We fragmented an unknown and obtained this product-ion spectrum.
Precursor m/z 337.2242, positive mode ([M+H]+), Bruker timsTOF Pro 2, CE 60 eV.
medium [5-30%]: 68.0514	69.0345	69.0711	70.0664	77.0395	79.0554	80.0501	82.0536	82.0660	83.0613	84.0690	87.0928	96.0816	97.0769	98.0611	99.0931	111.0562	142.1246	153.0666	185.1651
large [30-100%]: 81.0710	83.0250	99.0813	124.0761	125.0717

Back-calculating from [M+H]+, 337.2242 - 1.0073 yields a neutral mass of 336.2169 Da.
Filtering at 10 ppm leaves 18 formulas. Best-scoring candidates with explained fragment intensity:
C10H28N10OS +0.3 ppm, 97%
C17H28N4O3 +2.3 ppm, 98%
C12H26F2N8O -8.4 ppm, 97%
C22H28N2O -9.6 ppm, 95%
Candidate C17H28N4O3 preferred (+2.3 ppm, RDBE 6); candidates such as C10H28N10OS achieve the same coverage only with more heteroatom kinds.
Here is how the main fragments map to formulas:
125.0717 C6H9N2O+, loss of C11H20N2O2
124.0761 C7H10NO+, loss of C10H19N3O2
99.0813 C6H11O+, loss of C11H18N4O2
83.0250 C3H3N2O+, loss of C14H26N2O2
81.0710 C6H9+, loss of C11H20N4O3
Bond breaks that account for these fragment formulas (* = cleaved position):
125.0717 *CCCc1nc(C)no1
99.0813 *CC1CCOCC1
83.0250 *c1nc(C)no1
Hence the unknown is Cc1noc(CCCC(=O)N2CCN(CC3CCOCC3)CC2)n1, corresponding to C17H28N4O3.
